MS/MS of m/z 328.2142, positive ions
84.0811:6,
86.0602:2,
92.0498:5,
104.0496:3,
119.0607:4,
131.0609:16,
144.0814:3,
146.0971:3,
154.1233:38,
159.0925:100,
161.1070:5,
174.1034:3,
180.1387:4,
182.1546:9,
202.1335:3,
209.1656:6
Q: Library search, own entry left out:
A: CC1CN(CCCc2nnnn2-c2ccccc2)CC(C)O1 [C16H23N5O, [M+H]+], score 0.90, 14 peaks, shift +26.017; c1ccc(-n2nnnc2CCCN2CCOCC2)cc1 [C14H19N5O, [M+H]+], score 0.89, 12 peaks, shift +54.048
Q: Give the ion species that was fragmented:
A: [M+H]+
Q: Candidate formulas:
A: C18H25N5O (+3.1 ppm), C12H27F2N5O3 (-3.9 ppm), C10H29N7O3S (+5.1 ppm), C13H31FN3O3P (-5.4 ppm), C13H25F4N5 (+7.1 ppm); 16 CHNOPSFCl formulas within 10 ppm
Q: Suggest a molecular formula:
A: C18H25N5O
Q: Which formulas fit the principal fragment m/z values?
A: 182.1546 C11H20NO+, 180.1387 C11H18NO+, 154.1233 C9H16NO+, 92.0498 C6H6N+, 84.0811 C5H10N+
Q: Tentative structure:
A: c1ccc(-n2nnnc2CCCN2CCOC3CCCCC32)cc1
Q: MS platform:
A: Bruker timsTOF Pro 2
Q: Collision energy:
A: 40 eV
Q: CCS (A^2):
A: 179.2
